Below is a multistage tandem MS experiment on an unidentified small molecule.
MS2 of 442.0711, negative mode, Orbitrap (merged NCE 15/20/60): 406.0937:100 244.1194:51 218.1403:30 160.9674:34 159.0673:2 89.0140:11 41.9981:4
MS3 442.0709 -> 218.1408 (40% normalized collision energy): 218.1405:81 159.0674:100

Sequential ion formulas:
C17H19Cl3N7O- -(C6H3Cl3N2O)-> C11H16N5-
{"adduct": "[M+Cl]-", "formula": "C17H19Cl2N7O", "smiles": "Cc1nn(C)c2nc(NNC(=O)Nc3cc(Cl)nc(Cl)c3)cc(C(C)C)c12"}
